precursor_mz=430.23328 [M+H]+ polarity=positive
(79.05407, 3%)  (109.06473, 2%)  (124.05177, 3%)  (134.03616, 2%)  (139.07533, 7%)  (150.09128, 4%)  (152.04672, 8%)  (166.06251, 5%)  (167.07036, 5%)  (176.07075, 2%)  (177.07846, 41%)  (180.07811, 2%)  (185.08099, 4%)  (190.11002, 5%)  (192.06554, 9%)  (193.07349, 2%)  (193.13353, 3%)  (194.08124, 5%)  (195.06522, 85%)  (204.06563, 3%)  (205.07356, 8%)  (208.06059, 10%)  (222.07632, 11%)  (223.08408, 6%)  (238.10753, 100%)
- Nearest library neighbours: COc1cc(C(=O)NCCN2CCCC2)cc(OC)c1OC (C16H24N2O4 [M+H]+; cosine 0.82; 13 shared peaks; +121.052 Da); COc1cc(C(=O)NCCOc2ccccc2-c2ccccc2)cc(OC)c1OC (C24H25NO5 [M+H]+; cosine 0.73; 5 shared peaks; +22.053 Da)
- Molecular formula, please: C23H31N3O5
- In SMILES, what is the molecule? N(CCN1CCN(c2ccccc2OC)CC1)C(=O)c1cc(OC)c(OC)c(OC)c1
- MS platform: Orbitrap ID-X
- Which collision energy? NCE 60
